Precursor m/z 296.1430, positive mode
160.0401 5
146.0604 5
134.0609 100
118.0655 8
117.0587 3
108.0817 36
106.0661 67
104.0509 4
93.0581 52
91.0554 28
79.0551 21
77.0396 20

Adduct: [M+H]+
Candidate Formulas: C14H18F5N (-0.7 ppm), C14H21N3O2S (+0.9 ppm), C9H22ClN7S (+3.8 ppm), C11H23Cl2N5 (+9.1 ppm); 23 CHNOPSFCl formulas within 10 ppm
Formula: C14H21N3O2S
Fragments: 134.0609 C8H8NO+, 108.0817 C7H10N+, 106.0661 C7H8N+, 91.0554 C7H7+, 77.0396 C6H5+
Diagnostic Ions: 77.0396 = phenyl
Rdbe: 6
Smiles: CNC(=O)c1ccc(NC(=O)C(N)CCSC)c(C)c1
Instrument: Bruker timsTOF Pro 2
Collision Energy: 60 eV
Ccs: 177.5
